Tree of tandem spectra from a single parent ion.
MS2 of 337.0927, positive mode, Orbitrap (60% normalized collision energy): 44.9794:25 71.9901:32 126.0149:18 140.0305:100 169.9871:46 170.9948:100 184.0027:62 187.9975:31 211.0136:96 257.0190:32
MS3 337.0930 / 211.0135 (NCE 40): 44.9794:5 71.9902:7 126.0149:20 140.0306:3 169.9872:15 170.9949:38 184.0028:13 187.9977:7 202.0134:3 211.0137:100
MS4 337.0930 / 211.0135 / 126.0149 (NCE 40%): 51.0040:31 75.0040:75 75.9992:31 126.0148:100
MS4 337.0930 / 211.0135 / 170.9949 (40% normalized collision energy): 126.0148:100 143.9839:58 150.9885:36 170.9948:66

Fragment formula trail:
C15H15F2N4OS+, minus C6H10N2O gives C9H5F2N2S+, minus C3H3NS gives C6H2F2N+
C15H15F2N4OS+, minus C6H10N2O gives C9H5F2N2S+, minus C2H2N gives C7H3F2NS+
Question: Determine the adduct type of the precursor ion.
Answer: [M+H]+
Question: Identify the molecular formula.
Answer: C15H14F2N4OS
Question: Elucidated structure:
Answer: CC(C#N)CN(C)C(=O)c1csc(Nc2cc(F)cc(F)c2)n1
